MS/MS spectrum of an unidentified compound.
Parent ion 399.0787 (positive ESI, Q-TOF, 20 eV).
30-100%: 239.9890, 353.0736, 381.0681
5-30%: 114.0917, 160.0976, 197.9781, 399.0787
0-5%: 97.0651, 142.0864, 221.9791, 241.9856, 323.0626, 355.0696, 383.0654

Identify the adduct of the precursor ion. [M+H]+. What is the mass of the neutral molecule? 398.0703. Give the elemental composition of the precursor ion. C17H20ClN2O5S+. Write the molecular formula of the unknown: C17H19ClN2O5S. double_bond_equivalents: 9. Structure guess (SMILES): O=C(CC1Sc2ccc(Cl)cc2NC1=O)NCC1(C(=O)O)CCOCC1.
